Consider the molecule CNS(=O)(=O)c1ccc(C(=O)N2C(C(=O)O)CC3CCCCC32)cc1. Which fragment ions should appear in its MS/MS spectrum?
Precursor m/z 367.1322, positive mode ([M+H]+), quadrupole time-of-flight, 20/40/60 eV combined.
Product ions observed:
**major, 30-100%** 198.023 [C8H8NO3S+], 134.061 [C8H8NO+], 321.127 [C16H21N2O3S+]
**moderate, 5-30%** 124.113 [C8H14N+], 367.133 [C17H23N2O5S+], 121.029 [C7H5O2+], 106.066 [C7H8N+], 79.055 [C6H7+]
**minor, 0-5%** 215.049, 77.039 [C6H5+], 93.034 [C6H5O+], 122.061 [C7H8NO+], 81.071 [C6H9+], 75.024 [C6H3+]
